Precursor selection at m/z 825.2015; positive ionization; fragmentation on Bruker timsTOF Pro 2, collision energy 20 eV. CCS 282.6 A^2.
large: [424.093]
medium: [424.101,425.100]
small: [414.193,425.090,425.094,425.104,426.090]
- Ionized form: [2M+Na]+
- Enter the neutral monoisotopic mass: 401.1045
- Neutral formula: C19H19N3O5S
